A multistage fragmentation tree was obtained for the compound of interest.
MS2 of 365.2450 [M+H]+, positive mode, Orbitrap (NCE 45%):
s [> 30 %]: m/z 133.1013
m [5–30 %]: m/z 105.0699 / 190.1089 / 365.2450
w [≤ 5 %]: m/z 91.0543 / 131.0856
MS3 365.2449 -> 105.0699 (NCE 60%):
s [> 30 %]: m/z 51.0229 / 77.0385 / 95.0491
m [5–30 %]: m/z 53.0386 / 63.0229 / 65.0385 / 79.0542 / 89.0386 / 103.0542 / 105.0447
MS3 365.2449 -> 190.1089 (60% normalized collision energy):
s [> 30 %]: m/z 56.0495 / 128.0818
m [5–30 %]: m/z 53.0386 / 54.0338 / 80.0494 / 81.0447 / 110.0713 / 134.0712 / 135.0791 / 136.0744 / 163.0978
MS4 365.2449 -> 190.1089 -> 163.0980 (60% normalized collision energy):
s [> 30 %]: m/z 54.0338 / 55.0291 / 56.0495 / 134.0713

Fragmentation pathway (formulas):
C21H29N6+ -(C13H20N6)-> C8H9+
C21H29N6+ -(C12H17N)-> C9H12N5+ -(CHN)-> C8H11N4+
Determine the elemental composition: C21H28N6. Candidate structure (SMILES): CCc1nnc2cc(N3CCN(Cc4ccc(C(C)C)cc4)CC3)cnn12.
